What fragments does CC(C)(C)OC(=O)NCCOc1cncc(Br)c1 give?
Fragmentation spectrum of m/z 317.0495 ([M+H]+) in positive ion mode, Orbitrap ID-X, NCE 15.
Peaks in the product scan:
abundant (30-100%): 88.0392 [C3H6NO2+] 173.9550 [C5H5BrNO+] 260.9870 [C8H10BrN2O3+]
low abundance (0-5%): 317.0499 [C12H18BrN2O3+]
